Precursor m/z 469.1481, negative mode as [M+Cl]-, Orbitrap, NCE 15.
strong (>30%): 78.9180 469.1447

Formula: C21H27FN4O3S
